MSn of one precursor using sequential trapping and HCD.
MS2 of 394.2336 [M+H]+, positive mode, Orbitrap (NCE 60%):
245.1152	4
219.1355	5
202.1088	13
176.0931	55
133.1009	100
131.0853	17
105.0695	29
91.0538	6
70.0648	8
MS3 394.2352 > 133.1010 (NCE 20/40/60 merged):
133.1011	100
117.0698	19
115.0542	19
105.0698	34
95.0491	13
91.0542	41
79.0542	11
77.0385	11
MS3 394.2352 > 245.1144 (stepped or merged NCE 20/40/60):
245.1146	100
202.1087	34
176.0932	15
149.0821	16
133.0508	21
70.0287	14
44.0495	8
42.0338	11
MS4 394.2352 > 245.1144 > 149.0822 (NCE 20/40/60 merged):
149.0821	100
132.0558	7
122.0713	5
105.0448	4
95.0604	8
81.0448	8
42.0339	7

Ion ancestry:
C21H28N7O+ -(C11H15N7O)-> C10H13+
C21H28N7O+ -(C10H15N)-> C11H13N6O+
1. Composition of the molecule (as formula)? C21H27N7O
2. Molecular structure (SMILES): Cc1cc(C)cc(C(C)NC(=O)N2CCN(c3ncnc4c3cnn4C)CC2)c1
3. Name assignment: N-[1-(3,5-dimethylphenyl)ethyl]-4-{1-methyl-1H-pyrazolo[3,4-d]pyrimidin-4-yl}piperazine-1-carboxamide
